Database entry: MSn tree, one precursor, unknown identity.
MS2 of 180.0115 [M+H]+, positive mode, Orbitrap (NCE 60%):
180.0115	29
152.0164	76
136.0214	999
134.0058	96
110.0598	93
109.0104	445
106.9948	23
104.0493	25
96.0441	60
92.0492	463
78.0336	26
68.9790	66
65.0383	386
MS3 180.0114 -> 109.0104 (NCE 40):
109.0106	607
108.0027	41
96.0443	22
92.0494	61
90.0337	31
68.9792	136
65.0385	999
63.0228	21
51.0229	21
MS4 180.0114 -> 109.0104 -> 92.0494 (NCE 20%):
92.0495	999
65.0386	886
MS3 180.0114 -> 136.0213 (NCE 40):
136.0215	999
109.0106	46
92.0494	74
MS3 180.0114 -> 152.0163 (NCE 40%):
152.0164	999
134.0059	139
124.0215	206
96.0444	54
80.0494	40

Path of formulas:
C8H6NO2S+ -(CO2)-> C7H6NS+
C8H6NO2S+ -(CO)-> C7H6NOS+
1. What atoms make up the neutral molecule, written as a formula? C8H5NO2S
2. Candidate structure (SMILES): O=C(O)c1cc2cccnc2s1
3. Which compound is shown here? thieno[2,3-b]pyridine-2-carboxylic acid
